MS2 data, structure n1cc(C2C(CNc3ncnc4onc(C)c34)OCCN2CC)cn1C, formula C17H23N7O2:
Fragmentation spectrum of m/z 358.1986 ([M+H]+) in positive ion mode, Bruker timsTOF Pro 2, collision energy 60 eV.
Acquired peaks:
strong (>30%): 95.061 [C5H7N2+] 109.076 [C6H9N2+] 125.071 [C6H9N2O+] 107.025 93.045 [C5H5N2+]
medium (5-30%): 148.087 [C8H10N3+] 72.081 [C4H10N+] 121.076 [C7H9N2+] 82.029 80.050 [C5H6N+] 136.088 [C7H10N3+] 150.103 [C8H12N3+] 94.066 [C6H8N+] 107.061 [C6H7N2+] 98.060 [C5H8NO+]
CCS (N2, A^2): 186.5
